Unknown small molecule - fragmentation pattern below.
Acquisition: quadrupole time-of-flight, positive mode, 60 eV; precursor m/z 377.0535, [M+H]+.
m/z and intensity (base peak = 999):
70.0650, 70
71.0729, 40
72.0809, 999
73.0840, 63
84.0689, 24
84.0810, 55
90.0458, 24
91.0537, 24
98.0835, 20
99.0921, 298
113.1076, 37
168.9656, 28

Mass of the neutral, [M+H]+ basis: 377.0535 - 1.0073 = 376.0462 Da
Elemental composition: C14H21BrN2O3S, +1.6 ppm, RDBE 5.
Can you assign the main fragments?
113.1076 C6H13N2+, loss of C8H9BrO3S
99.0921 C5H11N2+, loss of C9H11BrO3S
84.0810 C5H10N+, loss of C9H12BrNO3S
72.0809 C4H10N+, loss of C10H12BrNO3S
71.0729 C4H9N+, loss of C10H13BrNO3S
70.0650 C4H8N+, loss of C10H14BrNO3S
Substructure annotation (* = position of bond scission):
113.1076 *N1CCN(CC)CC1
99.0921 *CN1CCN(*)CC1
Correct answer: CCN1CCN(S(=O)(=O)c2cc(Br)c(C)cc2OC)CC1 with formula C14H21BrN2O3S
